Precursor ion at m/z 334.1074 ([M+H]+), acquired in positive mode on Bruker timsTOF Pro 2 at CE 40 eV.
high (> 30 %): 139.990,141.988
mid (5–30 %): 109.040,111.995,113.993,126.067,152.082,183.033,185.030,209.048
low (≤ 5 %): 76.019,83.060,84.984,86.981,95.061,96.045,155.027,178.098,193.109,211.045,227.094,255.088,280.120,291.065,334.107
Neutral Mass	333.0993
Formula	C15H16ClN5O2
Precursor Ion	C15H17ClN5O2+
Fragments	183.033 C8H8ClN2O+, 152.082 C7H10N3O+, 139.990 C6H3ClNO+, 111.995 C5H3ClN+, 109.040 C5H5N2O+
Groups	amide, methoxy, pyridine, piperazine, pyrimidine, aryl chloride
Smiles	COc1ccnc(N2CCN(C(=O)c3ccncc3Cl)CC2)n1
